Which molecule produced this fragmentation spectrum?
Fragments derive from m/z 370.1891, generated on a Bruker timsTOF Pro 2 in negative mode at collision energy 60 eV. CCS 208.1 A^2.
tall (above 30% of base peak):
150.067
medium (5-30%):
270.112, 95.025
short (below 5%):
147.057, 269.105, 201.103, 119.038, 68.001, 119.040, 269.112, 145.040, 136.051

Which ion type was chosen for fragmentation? [M-H]-
Monoisotopic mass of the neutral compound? 371.1957
Any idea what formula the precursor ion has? C19H24N5O3-
Main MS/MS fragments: 150.067 C7H8N3O-; 147.057 C8H7N2O-; 95.025 C4H3N2O-
Annotate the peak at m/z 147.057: C8H7N2O-
What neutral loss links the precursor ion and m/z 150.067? C12H16N2O2
So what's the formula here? C19H25N5O3
Rings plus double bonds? 10
Functional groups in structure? amide; urea; benzene ring; piperidine
Deduced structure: Cc1noc(C2CCN(C(=O)c3ccc(NC(=O)NC(C)C)cc3)CC2)n1
